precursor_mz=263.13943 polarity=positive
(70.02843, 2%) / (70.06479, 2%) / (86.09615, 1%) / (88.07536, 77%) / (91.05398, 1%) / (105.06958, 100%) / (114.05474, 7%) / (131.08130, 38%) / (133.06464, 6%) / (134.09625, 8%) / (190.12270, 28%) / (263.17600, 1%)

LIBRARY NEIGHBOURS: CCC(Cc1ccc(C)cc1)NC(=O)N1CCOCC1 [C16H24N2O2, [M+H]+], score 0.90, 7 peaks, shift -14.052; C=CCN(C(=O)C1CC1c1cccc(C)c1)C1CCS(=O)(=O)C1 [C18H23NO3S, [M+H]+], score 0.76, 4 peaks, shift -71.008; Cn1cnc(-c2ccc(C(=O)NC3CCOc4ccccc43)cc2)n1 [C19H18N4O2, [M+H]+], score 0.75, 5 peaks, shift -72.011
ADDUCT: [M+H]+
CANDIDATE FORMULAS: C14H18N2O3 (+1.6 ppm), C12H20F2N2S (+2.4 ppm), C11H19FN2O4 (-2.8 ppm), C12H23O4P (-4.7 ppm), C9H19ClN6O (+4.8 ppm); 6 CHNOPSFCl formulas within 5 ppm
FORMULA: C14H18N2O3
FRAGMENTS: 134.09625 C9H12N+; 131.08130 C5H11N2O2+; 114.05474 C5H8NO2+; 105.06958 C8H9+; 88.07536 C4H10NO+
INSTRUMENT: Orbitrap ID-X
COLLISION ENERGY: NCE 30
